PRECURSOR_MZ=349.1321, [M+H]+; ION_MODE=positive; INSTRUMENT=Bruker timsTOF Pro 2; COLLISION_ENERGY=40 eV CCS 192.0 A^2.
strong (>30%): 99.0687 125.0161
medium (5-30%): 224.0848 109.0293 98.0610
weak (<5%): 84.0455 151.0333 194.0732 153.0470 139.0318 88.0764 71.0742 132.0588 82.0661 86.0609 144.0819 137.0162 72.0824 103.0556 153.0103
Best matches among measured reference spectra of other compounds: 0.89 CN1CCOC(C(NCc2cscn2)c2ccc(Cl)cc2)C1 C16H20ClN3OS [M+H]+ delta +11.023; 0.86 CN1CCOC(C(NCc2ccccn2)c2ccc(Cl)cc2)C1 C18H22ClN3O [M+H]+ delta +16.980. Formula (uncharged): C18H21ClN2O3. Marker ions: 125.0161 = chlorobenzyl. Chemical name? N-[(4-chlorophenyl)(4-methylmorpholin-2-yl)methyl]-3-methylfuran-2-carboxamide. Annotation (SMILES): Cc1ccoc1C(=O)NC(c1ccc(Cl)cc1)C1CN(C)CCO1.
